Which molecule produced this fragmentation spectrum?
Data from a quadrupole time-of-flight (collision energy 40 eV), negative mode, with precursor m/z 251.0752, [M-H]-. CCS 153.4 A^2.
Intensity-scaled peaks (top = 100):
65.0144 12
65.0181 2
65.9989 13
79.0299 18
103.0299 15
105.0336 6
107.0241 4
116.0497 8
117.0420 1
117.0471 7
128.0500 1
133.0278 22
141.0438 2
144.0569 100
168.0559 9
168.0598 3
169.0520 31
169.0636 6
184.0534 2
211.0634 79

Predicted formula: C11H10F2N4O
Report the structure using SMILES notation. n1ccc(-c2cc(C(=O)NCC(F)F)n[nH]2)cc1
